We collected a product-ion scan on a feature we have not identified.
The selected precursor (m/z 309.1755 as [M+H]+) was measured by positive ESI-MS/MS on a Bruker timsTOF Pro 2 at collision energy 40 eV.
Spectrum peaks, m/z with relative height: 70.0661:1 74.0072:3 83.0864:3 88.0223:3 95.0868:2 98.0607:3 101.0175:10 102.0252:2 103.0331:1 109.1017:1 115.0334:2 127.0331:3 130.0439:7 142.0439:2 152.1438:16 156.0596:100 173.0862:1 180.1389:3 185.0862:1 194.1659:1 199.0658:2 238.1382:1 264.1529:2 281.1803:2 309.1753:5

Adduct [M+H]+ -> M = 309.1755 - 1.0073 = 308.1682 Da
My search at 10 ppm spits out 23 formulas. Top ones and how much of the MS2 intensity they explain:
C12H25FN4O2S 0.0 ppm, 98%
C13H29N2O2PS -1.7 ppm, 100%
C15H24N4OS +3.7 ppm, 100%
C13H26FN2O3P +5.6 ppm, 94%
C8H21FN10S +8.7 ppm, 87%
Equal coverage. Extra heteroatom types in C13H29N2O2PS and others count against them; C15H24N4OS stands (+3.7 ppm, RDBE 6).
So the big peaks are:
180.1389 C11H18NO+, loss of C4H7N3S
156.0596 C6H10N3S+, loss of C9H15NO
152.1438 C10H18N+, loss of C5H7N3OS
130.0439 C4H8N3S+, loss of C11H17NO
101.0175 C3H5N2S+, loss of C12H20N2O
83.0864 C6H11+, loss of C9H14N4OS
Product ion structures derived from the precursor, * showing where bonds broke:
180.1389 *CCNC(=O)C(*)CC1CCCCC1
156.0596 *CCN(*)c1nc(CC)ns1
130.0439 *N(*)c1nc(CC)ns1
101.0175 *Cc1nsc(*)n1
Confirmed: C1(CC2C(=O)NCCN2c2nc(CC)ns2)CCCCC1 (C15H24N4OS).
